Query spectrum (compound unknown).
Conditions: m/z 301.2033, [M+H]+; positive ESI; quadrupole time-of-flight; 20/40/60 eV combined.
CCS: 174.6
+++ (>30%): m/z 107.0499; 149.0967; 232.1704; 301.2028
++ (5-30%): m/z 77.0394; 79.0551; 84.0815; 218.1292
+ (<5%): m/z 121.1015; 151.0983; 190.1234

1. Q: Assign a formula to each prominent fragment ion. 232.1704 C15H22NO+, 149.0967 C10H13O+, 107.0499 C7H7O+, 84.0815 C5H10N+, 79.0551 C6H7+, 77.0394 C6H5+
2. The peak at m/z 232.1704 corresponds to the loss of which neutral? C2H3N3
3. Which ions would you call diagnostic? 77.0394 = phenyl
4. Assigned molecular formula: C17H24N4O
5. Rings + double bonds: 8
6. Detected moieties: tertiary amine; benzene ring; pyrrolidine
7. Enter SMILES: CC(C)Oc1cccc(CN2CCCC2Cn2cncn2)c1
